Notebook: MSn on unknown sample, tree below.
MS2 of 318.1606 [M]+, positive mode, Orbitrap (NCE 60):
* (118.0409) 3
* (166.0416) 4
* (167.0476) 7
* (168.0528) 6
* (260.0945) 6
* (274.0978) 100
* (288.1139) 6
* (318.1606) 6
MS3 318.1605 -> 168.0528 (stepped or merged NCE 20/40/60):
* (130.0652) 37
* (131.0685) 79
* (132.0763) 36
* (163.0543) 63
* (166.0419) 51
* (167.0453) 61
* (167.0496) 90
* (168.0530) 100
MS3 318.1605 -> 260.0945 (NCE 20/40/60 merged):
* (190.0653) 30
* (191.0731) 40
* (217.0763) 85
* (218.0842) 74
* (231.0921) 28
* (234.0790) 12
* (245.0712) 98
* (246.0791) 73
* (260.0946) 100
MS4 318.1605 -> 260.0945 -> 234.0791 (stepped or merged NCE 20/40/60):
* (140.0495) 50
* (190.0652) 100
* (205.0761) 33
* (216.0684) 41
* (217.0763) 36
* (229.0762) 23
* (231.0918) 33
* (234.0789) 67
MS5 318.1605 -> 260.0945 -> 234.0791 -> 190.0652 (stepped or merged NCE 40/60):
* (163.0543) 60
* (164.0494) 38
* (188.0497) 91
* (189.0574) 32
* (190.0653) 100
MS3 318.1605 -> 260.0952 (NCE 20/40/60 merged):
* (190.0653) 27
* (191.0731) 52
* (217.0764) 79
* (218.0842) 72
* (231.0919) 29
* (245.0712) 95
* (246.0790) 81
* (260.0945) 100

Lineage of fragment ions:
C20H20N3O+ -(C3H8N)-> C17H12N2O+ -(C2H2)-> C15H10N2O+ -(CH2NO)-> C14H8N+
Chemical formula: C20H20N3O+. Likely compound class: Benzoxazines / Phenoxazines. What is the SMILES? CC[N+](CC)=c1ccc2nc3c(cc(N)c4ccccc43)oc-2c1. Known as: nile blue(1+).
